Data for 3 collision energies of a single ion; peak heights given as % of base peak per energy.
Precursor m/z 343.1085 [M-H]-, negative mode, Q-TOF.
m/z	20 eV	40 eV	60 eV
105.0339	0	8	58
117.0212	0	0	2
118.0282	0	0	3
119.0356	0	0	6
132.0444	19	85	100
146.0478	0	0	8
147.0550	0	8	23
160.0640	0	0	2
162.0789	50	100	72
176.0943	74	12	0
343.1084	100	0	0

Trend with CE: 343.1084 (C16H16ClN6O-) dominant early, 132.0444 (C8H6NO-) dominant late.
What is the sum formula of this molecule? C16H17ClN6O. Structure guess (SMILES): Cc1ccc(NC(=O)Cn2cnc3c(N(C)C)ncnc32)cc1Cl.
